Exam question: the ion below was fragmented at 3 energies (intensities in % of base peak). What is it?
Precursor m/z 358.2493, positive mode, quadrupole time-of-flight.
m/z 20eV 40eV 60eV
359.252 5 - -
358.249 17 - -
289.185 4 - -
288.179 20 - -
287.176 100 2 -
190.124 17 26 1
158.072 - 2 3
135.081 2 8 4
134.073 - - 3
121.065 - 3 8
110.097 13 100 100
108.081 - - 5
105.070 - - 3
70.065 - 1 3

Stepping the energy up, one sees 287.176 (C17H23N2O2+) lose its lead to 110.097 (C7H12N+).
Question: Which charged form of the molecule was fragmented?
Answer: [M+H]+
Question: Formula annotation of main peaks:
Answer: 287.176 C17H23N2O2+; 190.124 C12H16NO+; 110.097 C7H12N+
Question: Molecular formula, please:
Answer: C21H31N3O2
Question: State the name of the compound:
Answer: 1-cyclopropyl-N-[2-(4-methoxyphenyl)-2-(pyrrolidin-1-yl)ethyl]pyrrolidine-2-carboxamide
Question: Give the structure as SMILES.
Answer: COc1ccc(C(CNC(=O)C2CCCN2C2CC2)N2CCCC2)cc1
